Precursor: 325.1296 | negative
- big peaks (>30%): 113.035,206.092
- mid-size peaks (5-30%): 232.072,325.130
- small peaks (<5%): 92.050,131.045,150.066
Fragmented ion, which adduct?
[M-H]-
How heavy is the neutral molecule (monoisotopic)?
326.1379
Empirical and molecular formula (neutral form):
C17H18N4O3
Substance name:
2-(4-anilino-4-oxobutanoyl)-N-phenylhydrazinecarboxamide
Best-matching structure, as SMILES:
O=C(CCC(=O)Nc1ccccc1)NNC(=O)Nc1ccccc1
MS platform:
Orbitrap ID-X
Collision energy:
15% (normalized)
